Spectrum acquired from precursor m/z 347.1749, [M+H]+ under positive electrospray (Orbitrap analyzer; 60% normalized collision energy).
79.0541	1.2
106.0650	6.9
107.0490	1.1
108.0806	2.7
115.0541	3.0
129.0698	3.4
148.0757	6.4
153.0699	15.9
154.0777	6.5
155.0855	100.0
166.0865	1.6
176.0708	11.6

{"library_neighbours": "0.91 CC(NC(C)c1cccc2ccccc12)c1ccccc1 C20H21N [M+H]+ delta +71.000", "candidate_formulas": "C12H28F2N4OS2 (+1.1 ppm), C22H22N2O2 (-1.5 ppm), C17H22F4N2O (+2.3 ppm), C16H27ClN2O4 (+4.9 ppm); 25 CHNOPSFCl formulas within 5 ppm", "formula": "C22H22N2O2", "rdbe": "13", "name": "PLpro inhibitor", "smiles": "CC(=O)Nc1ccc(C)c(C(=O)NC(C)c2cccc3ccccc23)c1"}
